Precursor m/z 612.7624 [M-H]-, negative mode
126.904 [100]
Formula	C11H9I3N2O4
Smiles	C(C)(=O)Nc1c(I)c(C(=O)O)c(I)c(C(=O)NC)c1I
Name	iotalamic acid
Instrument	Orbitrap ID-X
Collision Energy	NCE 60%
